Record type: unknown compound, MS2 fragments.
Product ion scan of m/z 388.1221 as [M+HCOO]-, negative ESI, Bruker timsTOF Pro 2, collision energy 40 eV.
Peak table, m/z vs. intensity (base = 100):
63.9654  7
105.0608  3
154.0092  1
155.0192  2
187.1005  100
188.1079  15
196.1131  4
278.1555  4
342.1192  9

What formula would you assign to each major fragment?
342.1192 C19H20NO3S-, 188.1079 C12H14NO-, 187.1005 C12H13NO-
Suggest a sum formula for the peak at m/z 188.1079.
C12H14NO-
Composition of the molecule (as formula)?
C19H21NO3S
Double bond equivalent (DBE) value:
10
Please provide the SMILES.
CC1CC1C(=O)Nc1cccc(CS(=O)(=O)Cc2ccccc2)c1
